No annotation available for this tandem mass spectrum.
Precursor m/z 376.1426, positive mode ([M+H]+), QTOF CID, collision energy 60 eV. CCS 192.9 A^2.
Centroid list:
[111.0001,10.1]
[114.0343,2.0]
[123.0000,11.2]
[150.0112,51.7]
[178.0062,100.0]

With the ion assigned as [M+H]+, the free molecule has mass 376.1426 - 1.0073 = 375.1353.
The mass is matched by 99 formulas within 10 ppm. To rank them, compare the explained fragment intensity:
C14H19F2N5O5 -0.3 ppm, 100%
C19H22ClN3O3 +0.9 ppm, 100%
C18H22N3O4P +1.4 ppm, 100%
C19H22ClN3O3 and C14H19F2N5O5 explain the fragments about equally well. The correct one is C19H22ClN3O3 (+0.9 ppm, RDBE 10).
Sub-formulas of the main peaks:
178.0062 C9H5ClNO+, loss of C10H18N2O2
150.0112 C8H5ClN+, loss of C11H18N2O3
111.0001 C6H4Cl+, loss of C13H19N3O3
Structural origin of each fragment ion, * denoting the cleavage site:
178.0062 *c1onc(-c2ccccc2Cl)c1*
111.0001 *c1ccccc1Cl
So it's Cc1onc(-c2ccccc2Cl)c1C(=O)NCC(=O)NC1CCCCC1, which fits C19H22ClN3O3.
